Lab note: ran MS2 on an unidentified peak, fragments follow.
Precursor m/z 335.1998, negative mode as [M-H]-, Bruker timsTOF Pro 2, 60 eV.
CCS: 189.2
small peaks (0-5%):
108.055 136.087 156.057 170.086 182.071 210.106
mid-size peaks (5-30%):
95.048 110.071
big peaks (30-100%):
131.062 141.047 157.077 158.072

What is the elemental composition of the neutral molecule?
C19H24N6
Resolved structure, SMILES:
Cc1cc(N2CCCC(Nc3ncnc4c(C)cccc34)C2)n(C)n1
